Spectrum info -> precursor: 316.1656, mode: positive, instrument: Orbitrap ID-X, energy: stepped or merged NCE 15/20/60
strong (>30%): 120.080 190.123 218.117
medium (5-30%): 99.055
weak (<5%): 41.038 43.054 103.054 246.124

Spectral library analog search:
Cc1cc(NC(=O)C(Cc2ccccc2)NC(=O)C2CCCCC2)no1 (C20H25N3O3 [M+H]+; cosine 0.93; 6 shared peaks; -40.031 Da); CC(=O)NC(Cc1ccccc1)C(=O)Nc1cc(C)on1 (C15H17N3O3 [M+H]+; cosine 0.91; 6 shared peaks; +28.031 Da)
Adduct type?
[M+H]+
Which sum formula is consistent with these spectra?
C17H21N3O3
Which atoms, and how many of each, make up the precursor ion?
C17H22N3O3+
Top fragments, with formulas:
218.117 C13H16NO2+, 190.123 C12H16NO+, 120.080 C8H10N+, 103.054 C8H7+, 99.055 C4H7N2O+, 43.054 C3H7+
What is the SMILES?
Cc1cc(NC(=O)C(Cc2ccccc2)NC(=O)C(C)C)no1
